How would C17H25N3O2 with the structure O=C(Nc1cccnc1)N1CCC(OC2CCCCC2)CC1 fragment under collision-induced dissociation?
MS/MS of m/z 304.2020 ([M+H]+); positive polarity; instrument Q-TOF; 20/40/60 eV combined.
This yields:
78.035	27
84.082	110
121.040	999
128.071	62
184.170	111
204.114	38
222.125	34
304.203	283
CCS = 186.3
